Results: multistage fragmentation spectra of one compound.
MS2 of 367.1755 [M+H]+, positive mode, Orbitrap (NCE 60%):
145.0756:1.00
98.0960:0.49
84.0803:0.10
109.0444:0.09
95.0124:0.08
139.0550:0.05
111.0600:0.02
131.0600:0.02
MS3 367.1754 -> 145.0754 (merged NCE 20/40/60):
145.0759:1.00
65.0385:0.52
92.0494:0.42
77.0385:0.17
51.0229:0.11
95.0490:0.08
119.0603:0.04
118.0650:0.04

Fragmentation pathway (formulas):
C20H23N4O3+ -(C11H14N2O3)-> C9H9N2+
Q: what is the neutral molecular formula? C20H22N4O3
Q: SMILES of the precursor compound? O=C(NCc1nc2ccccc2n1CC(=O)N1CCCCC1)c1ccco1
